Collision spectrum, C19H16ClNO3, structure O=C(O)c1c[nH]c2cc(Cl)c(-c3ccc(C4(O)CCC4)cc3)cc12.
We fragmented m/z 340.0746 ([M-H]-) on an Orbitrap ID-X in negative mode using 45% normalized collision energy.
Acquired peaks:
232.0758 (4)
268.0525 (100)
296.0837 (9)
312.0422 (6)
